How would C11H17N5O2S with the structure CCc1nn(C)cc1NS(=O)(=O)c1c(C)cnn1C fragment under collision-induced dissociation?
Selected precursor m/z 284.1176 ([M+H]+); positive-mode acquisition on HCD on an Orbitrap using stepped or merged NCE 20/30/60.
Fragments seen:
42.034[12]
56.049[28]
57.057[9]
69.044[16]
70.052[30]
83.060[5]
84.068[33]
93.044[2]
97.076[3]
107.060[2]
110.071[10]
124.087[49]
125.095[47]
131.060[3]
188.049[5]
284.118[100]
